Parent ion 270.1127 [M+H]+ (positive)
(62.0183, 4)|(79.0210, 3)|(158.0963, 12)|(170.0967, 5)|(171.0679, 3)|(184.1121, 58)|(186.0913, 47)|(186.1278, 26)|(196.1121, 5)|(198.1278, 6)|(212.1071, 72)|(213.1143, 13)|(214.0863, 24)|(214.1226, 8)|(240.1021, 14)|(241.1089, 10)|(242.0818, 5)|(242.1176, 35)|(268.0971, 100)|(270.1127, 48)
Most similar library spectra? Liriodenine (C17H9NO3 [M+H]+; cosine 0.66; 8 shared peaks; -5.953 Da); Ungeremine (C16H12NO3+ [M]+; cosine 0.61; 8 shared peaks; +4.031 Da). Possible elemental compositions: C8H17ClFN5O2 (-0.2 ppm), C7H17FN5O3P (+0.4 ppm), C16H15NO3 (+0.9 ppm), C14H17F2NS (+1.7 ppm), C11H18F3NOS (-2.6 ppm); 12 CHNOPSFCl formulas within 5 ppm. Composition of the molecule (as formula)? C16H15NO3. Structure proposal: O=Cc1cc2cc3c4c(c2oc1=O)CCCN4CCC3. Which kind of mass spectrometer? Orbitrap ID-X. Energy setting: NCE 60%.
